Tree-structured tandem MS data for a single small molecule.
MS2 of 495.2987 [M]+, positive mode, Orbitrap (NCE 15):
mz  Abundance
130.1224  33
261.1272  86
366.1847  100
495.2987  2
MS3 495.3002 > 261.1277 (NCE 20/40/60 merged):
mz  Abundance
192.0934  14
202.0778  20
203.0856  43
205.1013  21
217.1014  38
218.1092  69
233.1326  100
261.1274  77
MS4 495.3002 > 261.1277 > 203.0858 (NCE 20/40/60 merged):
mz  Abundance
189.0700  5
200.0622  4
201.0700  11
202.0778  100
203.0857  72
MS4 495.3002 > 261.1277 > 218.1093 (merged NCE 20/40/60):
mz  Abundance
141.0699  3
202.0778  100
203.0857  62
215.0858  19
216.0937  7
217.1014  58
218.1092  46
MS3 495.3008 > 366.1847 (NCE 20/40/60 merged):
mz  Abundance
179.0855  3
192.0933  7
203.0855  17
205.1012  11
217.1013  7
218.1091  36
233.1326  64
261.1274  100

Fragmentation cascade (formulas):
C33H39N2O2+ -(C14H22N2O)-> C19H17O+ -(C3H6O)-> C16H11+
C33H39N2O2+ -(C14H22N2O)-> C19H17O+ -(C2H3O)-> C17H14+
C33H39N2O2+ -(C7H15NO)-> C26H24NO+
Formula	C33H39N2O2+
Class	Benzene and substituted derivatives / Anilides
Smiles	Cc1ccc(-c2ccc3c(c2)C=C(C(=O)Nc2ccc(C[N+](C)(C)C4CCOCC4)cc2)CCC3)cc1
